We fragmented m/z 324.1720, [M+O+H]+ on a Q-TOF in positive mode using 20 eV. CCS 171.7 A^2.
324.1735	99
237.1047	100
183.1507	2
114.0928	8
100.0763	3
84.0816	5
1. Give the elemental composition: C16H22FN3O2
2. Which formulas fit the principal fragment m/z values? 237.1047 C12H14FN2O2+; 114.0928 C6H12NO+; 100.0763 C5H10NO+; 84.0816 C5H10N+
3. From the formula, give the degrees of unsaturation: 7
4. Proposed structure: Fc1cnccc1C(=O)N1CC(OC)CC1CN1CCCC1
